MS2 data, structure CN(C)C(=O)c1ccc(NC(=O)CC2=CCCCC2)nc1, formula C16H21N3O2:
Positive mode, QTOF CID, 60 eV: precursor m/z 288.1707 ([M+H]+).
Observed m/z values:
mz,intensity
123.056,999
78.034,583
106.029,530
95.086,445
72.045,372
149.035,325
93.045,309
149.072,257
97.077,236
166.099,212
121.040,182
94.065,156
93.070,118
94.053,111
91.054,90
77.039,76
95.061,69
122.060,69
70.029,67
119.025,62
